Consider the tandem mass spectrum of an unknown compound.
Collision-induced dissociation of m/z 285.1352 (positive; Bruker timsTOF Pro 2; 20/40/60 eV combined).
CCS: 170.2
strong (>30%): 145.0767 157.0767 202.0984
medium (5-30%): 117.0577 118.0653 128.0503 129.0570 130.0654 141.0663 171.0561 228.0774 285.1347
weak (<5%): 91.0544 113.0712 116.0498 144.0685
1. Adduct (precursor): [M+H]+
2. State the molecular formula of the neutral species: C15H16N4O2
3. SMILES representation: O=C(CNC(=O)NC1CC1)Nc1cnc2ccccc2c1
